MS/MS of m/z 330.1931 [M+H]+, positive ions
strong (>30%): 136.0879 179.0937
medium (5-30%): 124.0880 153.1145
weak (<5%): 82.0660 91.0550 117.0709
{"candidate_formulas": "C17H23N5O2 (+2.0 ppm), C14H27ClF3N3 (+3.8 ppm), C12H23F4N5O (+5.9 ppm), C13H29ClFN3O3 (-7.1 ppm), C14H24F5N3 (-9.8 ppm); 26 CHNOPSFCl formulas within 10 ppm", "formula": "C17H23N5O2", "fragments": "179.0937 C8H11N4O+; 153.1145 C7H13N4+; 136.0879 C7H10N3+; 124.0880 C6H10N3+; 91.0550 C7H7+", "diagnostic_ions": "91.0550 = benzyl/tropylium", "smiles": "O=C(NCc1nnc2n1CCCC2)NC(CO)Cc1ccccc1", "instrument": "Bruker timsTOF Pro 2", "collision_energy": "40 eV", "ccs": "177.4"}
